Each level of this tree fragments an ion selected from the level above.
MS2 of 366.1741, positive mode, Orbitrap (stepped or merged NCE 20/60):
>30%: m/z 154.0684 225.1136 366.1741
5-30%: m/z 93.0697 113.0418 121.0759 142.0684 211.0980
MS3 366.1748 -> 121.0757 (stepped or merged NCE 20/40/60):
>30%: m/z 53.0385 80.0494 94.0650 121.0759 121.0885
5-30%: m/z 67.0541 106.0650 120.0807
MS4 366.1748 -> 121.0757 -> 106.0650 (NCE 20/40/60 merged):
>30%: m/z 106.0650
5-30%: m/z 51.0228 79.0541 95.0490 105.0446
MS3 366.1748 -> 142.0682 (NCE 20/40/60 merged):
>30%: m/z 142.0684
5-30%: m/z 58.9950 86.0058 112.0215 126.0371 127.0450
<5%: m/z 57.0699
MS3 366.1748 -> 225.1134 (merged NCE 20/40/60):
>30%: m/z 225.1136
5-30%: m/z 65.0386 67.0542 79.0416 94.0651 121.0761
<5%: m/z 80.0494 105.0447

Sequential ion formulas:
C20H24N5S+ -(C13H15N3S)-> C7H9N2+ -(HN)-> C7H8N+
C20H24N5S+ -(C13H12N4)-> C7H12NS+
C20H24N5S+ -(C7H11NS)-> C13H13N4+
Adduct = [M+H]+
Formula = C20H23N5S
Smiles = c1(-c2cccnc2)nc2c(c(NCc3nc(C(C)(C)C)cs3)n1)CCC2
